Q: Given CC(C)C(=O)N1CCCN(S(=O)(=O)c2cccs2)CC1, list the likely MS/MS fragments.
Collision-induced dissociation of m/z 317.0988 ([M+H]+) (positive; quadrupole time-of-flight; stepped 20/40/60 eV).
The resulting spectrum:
Intense, >30% | 247.058; 317.099
Moderate, 5-30% | 98.084; 99.092; 163.054; 249.054
Faint, <5% | 70.065; 146.957
CCS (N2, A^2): 164.1
